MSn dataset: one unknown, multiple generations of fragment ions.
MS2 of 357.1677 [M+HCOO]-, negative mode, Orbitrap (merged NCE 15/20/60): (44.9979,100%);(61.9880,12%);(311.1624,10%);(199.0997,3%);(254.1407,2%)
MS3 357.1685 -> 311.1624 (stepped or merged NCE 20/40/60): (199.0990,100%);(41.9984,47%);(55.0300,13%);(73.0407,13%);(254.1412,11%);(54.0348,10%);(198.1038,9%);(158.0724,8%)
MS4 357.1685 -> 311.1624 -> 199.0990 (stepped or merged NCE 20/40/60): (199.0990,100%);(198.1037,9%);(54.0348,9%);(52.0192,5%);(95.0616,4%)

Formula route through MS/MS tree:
C17H21N6O3- -(CH2O2)-> C16H19N6O- -(C5H8N2O)-> C11H11N4-
Formula: C16H20N6O
Smiles: CNC(=O)NC1CN(c2nc(-c3ccncc3)nc(C)c2C)C1
